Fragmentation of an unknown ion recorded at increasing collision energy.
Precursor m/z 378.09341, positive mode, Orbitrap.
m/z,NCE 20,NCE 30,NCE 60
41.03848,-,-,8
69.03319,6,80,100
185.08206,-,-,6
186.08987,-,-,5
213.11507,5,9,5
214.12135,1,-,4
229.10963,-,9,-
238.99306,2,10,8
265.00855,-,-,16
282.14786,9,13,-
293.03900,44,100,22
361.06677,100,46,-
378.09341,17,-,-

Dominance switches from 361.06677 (C16H18BrN4O+) to 69.03319 (C4H5O+) across the collision energy range.
1. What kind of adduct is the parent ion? [M+H]+
2. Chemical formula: C16H20BrN5O
3. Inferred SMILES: NC1CCCN(c2c(Br)cnc3[nH]cc(NC(=O)C4CC4)c23)C1
